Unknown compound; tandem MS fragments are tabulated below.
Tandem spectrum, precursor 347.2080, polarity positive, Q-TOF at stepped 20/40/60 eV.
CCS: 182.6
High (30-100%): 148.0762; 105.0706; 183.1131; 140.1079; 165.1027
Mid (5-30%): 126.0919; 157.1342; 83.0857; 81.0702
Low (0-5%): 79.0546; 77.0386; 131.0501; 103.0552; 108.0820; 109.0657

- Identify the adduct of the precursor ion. [M+H]+
- Theoretical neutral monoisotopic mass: 346.2005
- Which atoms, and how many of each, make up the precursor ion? C18H27N4O3+
- Determine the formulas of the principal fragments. 183.1131 C9H15N2O2+, 165.1027 C9H13N2O+, 148.0762 C9H10NO+, 140.1079 C8H14NO+, 105.0706 C8H9+
- Which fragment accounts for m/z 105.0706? C8H9+
- What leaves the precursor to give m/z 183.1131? C9H12N2O
- Neutral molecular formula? C18H26N4O3
- Which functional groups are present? amide, urea, benzene ring
- Putative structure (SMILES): CNC(=O)C1CCC(NC(=O)NCc2ccc(CC(N)=O)cc2)CC1
- Proper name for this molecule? 4-[({[4-(carbamoylmethyl)phenyl]methyl}carbamoyl)amino]-N-methylcyclohexane-1-carboxamide
